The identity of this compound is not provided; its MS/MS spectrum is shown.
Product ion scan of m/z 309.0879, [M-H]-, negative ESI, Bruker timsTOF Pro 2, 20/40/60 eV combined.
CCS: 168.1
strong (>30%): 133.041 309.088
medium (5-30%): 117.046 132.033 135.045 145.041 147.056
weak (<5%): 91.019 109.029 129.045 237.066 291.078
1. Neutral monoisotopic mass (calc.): 310.0954
2. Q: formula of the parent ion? C17H13N2O4-
3. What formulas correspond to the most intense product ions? 291.078 C17H11N2O3-, 147.056 C8H7N2O-, 145.041 C8H5N2O-, 135.045 C8H7O2-, 133.041 C7H5N2O-, 132.033 C7H4N2O-, 117.046 C7H5N2-, 109.029 C6H5O2-
4. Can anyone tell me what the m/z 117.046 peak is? C7H5N2-
5. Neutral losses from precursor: H2O (water) to 291.078
6. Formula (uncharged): C17H14N2O4
7. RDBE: 12
8. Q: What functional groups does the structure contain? amide, lactam, benzene ring
9. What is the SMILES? c1ccc(C(=O)N2CC(=O)Nc3ccccc32)c2c1OCCO2
